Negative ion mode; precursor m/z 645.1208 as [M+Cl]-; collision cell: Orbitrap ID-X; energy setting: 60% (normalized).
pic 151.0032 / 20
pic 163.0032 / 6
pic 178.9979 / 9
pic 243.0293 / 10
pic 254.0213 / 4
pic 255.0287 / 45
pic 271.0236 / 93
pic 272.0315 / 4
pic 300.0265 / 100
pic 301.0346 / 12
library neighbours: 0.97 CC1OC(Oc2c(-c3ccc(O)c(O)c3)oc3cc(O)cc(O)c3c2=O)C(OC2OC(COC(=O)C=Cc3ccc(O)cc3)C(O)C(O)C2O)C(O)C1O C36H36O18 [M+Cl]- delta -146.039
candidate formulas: C24H27F5N4O7S (-1.1 ppm), C28H28ClF4N4O3P (-1.6 ppm), C34H20F2N8S (+2.3 ppm), C27H30O16 (-3.3 ppm); 506 CHNOPSFCl formulas within 5 ppm
formula: C27H30O16
fragments: 301.0346 C15H9O7-; 300.0265 C15H8O7-; 254.0213 C14H6O5-; 163.0032 C8H3O4-; 151.0032 C7H3O4-
class: Phenylpropanoids and polyketides > Flavonoids > Flavonoid glycosides
groups: phenol; alcohol; glycoside; benzene ring
smiles: CC1OC(OCC2OC(Oc3c(-c4ccc(O)c(O)c4)oc4cc(O)cc(O)c4c3=O)C(O)C(O)C2O)C(O)C(O)C1O
name: RUTIN
reported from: Hypericum perforatum, Styphnolobium japonicum and 668 more
